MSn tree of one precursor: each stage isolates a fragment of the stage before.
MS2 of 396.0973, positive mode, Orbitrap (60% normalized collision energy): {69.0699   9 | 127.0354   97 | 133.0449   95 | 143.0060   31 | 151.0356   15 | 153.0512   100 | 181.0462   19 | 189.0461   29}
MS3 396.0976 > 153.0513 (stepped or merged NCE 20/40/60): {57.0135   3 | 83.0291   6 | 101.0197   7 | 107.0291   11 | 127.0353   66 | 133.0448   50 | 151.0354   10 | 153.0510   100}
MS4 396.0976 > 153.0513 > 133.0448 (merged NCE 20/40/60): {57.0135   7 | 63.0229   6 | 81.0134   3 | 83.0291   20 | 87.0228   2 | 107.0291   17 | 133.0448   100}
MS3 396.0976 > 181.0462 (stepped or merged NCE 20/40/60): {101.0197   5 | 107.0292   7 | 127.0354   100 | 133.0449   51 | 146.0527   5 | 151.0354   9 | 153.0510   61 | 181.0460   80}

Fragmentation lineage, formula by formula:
C20H18ClF3NO2+ -(C11H11ClFNO2)-> C9H7F2+ -(FH)-> C9H6F+
C20H18ClF3NO2+ -(C10H11ClFNO)-> C10H7F2O+
PRECURSOR_TYPE:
[M+H]+
Give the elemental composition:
C20H17ClF3NO2
Proposed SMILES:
O=C(NC1CCOC1c1ccc(Cl)c(F)c1)C1CC1c1c(F)cccc1F
